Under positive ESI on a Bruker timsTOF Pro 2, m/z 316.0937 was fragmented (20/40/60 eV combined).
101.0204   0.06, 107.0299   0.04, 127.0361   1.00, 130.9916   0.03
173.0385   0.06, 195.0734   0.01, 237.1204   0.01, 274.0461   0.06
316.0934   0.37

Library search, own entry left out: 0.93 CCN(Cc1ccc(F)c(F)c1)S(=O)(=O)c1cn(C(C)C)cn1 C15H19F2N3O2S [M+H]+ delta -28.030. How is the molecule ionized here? [M+H]+. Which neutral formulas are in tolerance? C13H15F2N3O2S (+3.6 ppm), C11H19ClFNO6 (-6.6 ppm), C14H14N5O2P (-6.6 ppm), C10H13F4N3O4 (+7.0 ppm), C20H13NO3 (-9.9 ppm); 53 CHNOPSFCl formulas within 10 ppm. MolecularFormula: C13H15F2N3O2S. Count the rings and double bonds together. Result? 7. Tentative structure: CC(C)n1cnc(S(=O)(=O)NCc2cc(F)ccc2F)c1. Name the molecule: N-[(2,5-difluorophenyl)methyl]-1-(propan-2-yl)-1H-imidazole-4-sulfonamide.
